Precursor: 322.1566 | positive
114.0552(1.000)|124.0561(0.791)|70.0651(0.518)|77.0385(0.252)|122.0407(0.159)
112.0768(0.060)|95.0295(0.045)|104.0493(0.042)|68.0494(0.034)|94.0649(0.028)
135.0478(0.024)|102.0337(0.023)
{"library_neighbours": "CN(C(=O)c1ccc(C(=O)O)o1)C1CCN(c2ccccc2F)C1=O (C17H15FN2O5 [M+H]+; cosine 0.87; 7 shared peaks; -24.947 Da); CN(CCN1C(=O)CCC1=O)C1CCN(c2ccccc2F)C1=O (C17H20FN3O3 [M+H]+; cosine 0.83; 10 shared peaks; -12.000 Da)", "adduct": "[M+H]+", "neutral_mass": "321.1489", "candidate_formulas": "C17H24NO3P (-0.2 ppm), C16H20FN3O3 (+1.4 ppm), C14H17F2N7 (-6.3 ppm), C12H16FN9O (+9.8 ppm); 33 CHNOPSFCl formulas within 10 ppm", "formula": "C16H20FN3O3", "fragments": "124.0561 C7H7FN+; 114.0552 C5H8NO2+; 70.0651 C4H8N+", "smiles": "CN(CCN1CCOC1=O)C1CCN(c2ccccc2F)C1=O", "instrument": "Bruker timsTOF Pro 2", "collision_energy": "60 eV", "ccs": "169.2"}
